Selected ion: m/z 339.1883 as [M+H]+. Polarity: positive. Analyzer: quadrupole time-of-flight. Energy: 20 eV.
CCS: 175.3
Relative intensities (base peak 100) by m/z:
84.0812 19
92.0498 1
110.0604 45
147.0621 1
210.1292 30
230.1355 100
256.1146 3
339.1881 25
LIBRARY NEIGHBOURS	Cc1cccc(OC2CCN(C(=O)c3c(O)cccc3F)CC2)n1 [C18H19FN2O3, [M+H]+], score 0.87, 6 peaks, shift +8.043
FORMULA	C18H24F2N2O2
FRAGMENTS	230.1355 C12H18F2NO+, 210.1292 C12H17FNO+, 110.0604 C6H8NO+, 84.0812 C5H10N+
SMILES	Cc1ccnc(OC2CCN(C(=O)C3CCCCC3(F)F)CC2)c1
NAME	2-{[1-(2,2-difluorocyclohexanecarbonyl)piperidin-4-yl]oxy}-4-methylpyridine
